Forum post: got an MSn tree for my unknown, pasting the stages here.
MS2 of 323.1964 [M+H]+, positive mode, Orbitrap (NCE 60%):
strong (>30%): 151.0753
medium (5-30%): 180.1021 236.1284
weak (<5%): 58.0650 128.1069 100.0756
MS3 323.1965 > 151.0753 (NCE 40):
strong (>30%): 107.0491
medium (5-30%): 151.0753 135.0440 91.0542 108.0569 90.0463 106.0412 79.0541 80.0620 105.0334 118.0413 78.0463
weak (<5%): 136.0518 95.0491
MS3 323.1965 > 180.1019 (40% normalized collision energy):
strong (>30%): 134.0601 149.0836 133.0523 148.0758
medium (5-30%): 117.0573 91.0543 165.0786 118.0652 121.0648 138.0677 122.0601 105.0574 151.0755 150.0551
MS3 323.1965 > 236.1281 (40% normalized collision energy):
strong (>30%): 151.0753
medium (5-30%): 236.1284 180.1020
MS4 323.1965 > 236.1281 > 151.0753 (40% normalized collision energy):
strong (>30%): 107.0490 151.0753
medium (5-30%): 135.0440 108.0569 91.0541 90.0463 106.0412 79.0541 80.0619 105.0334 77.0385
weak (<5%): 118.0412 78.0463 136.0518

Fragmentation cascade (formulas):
C17H27N2O4+ -(C8H16N2O2)-> C9H11O2+
C17H27N2O4+ -(C7H13NO2)-> C10H14NO2+
C17H27N2O4+ -(C4H9NO)-> C13H18NO3+ -(C4H7NO)-> C9H11O2+
Formula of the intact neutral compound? C17H26N2O4. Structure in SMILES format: COc1ccc(CC(=O)NCCCN2CCOCC2)cc1OC.
